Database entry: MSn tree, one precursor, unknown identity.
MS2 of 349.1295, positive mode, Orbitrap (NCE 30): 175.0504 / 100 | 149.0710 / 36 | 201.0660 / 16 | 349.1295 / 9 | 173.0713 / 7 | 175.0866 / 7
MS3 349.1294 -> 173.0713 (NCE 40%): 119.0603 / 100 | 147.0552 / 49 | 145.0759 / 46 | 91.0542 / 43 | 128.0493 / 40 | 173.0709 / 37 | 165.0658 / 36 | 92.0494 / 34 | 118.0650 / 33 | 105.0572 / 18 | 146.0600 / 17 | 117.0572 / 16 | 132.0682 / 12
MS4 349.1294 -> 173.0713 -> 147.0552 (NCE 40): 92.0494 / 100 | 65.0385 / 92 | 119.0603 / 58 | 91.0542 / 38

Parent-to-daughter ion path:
C19H17N4O3+ -(C9H8N2O2)-> C10H9N2O+ -(C2H2)-> C8H7N2O+
1. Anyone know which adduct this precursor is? [M+H]+
2. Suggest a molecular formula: C19H16N4O3
3. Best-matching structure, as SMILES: Cc1ccc(NC(=O)c2ccc3[nH]c(=O)n(C)c3c2)cc1-c1ncco1
